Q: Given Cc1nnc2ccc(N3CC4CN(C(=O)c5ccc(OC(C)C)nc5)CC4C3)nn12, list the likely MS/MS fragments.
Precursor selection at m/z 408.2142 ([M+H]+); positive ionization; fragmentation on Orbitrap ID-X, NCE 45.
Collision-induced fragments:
strong (>30%): 245.1509 [C12H17N6+] 366.1667 [C18H20N7O2+]
medium (5-30%): 122.0236 [C6H4NO2+] 135.0665 [C6H7N4+] 145.0283 [C9H5O2+]
